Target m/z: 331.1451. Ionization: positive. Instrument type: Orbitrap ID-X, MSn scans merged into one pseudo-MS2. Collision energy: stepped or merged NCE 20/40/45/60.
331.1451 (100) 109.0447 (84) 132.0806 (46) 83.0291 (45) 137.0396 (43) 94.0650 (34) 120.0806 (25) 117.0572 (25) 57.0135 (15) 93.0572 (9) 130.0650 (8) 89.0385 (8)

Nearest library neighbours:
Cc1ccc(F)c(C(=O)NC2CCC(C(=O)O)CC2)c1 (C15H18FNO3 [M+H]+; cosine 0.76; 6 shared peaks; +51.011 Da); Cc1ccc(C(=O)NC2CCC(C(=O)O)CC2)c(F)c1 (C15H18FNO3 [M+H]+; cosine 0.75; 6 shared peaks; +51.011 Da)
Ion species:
[M+H]+
Exact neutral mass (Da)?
330.1380
Possible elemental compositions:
C18H19FN2O3 (-0.4 ppm), C9H21F2N6O3P (-0.8 ppm), C13H23ClN6S (-4.6 ppm); 30 CHNOPSFCl formulas within 5 ppm
Top-ranked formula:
C18H19FN2O3
Annotate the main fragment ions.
137.0396 C8H6FO+; 132.0806 C9H10N+; 109.0447 C7H6F+; 94.0650 C6H8N+; 83.0291 C5H4F+
Unsaturation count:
10
Can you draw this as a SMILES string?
c12cc(F)ccc1OC(C(=O)NCC(CO)Cc1cccnc1)C2
